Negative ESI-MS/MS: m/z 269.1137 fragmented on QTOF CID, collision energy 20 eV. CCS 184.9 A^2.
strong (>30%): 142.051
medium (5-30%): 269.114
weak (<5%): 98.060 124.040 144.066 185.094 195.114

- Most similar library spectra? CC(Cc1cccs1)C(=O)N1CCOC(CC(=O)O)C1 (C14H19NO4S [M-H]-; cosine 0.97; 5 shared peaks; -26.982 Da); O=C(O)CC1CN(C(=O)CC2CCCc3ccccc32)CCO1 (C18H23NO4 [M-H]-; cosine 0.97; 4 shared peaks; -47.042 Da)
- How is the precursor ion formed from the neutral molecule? [M-H]-
- Which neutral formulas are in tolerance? C12H18N2O5 (-2.2 ppm), C13H19FN2OS (+2.8 ppm), C13H22N2S2 (-5.4 ppm); 25 CHNOPSFCl formulas within 10 ppm
- Give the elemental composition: C12H18N2O5
- Label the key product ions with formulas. 185.094 C8H13N2O3-; 142.051 C6H8NO3-
- Annotated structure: CN1CC(C(=O)N2CCOC(CC(=O)O)C2)CC1=O
